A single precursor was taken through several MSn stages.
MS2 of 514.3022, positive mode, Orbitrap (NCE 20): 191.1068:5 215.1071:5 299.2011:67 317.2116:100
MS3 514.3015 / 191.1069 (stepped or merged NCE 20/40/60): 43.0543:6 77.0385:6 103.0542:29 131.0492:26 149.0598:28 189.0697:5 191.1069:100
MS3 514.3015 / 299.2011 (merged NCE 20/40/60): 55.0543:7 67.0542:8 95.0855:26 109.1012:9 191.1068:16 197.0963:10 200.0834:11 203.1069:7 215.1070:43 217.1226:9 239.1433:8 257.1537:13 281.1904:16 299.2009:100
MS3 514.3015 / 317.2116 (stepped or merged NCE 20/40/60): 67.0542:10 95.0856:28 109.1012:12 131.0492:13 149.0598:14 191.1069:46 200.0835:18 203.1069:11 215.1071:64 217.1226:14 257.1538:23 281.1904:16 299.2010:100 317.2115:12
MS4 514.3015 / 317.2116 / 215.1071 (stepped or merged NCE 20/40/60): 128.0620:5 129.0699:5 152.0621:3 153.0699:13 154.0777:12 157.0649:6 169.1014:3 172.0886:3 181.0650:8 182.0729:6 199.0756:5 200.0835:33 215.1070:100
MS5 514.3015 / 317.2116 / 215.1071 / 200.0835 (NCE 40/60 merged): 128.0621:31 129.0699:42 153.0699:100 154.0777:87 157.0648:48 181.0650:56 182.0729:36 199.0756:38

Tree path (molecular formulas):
C26H44NO9+, minus C14H29NO7 gives C12H15O2+
C26H44NO9+, minus C6H17NO7 gives C20H27O2+
C26H44NO9+, minus C6H15NO6 gives C20H29O3+, minus C6H14O gives C14H15O2+, minus CH3 gives C13H12O2+
Precursor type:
[M+NH4]+
MolecularFormula:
C26H40O9
Chemical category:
Lipids and lipid-like molecules > Prenol lipids > Terpene glycosides
Annotated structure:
CC(C)c1cc2c(c(O)c1OC1OC(CO)C(O)C(O)C1O)CC1(O)CCC(O)C(C)(C)C1CC2
